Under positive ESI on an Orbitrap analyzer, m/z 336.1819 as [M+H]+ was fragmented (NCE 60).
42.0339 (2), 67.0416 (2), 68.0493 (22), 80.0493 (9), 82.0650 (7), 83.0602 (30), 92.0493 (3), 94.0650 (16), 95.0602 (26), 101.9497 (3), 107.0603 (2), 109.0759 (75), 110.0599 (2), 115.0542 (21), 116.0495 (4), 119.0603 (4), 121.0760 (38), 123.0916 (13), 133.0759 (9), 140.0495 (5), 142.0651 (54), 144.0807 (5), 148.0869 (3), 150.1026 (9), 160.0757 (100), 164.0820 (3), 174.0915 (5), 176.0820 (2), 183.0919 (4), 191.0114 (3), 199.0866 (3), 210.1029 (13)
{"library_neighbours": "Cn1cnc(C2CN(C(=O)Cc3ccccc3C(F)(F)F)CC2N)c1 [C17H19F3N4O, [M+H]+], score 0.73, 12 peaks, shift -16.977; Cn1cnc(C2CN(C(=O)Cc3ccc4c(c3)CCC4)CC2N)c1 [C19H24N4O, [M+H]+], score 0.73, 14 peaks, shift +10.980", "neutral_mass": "335.1746", "formula": "C19H21N5O", "fragments": "142.0651 C10H8N+, 121.0760 C7H9N2+, 109.0759 C6H9N2+, 95.0602 C5H7N2+, 83.0602 C4H7N2+", "smiles": "Cc1cc(C(=O)N2CC(N)C(c3cn(C)cn3)C2)nc2ccccc12"}
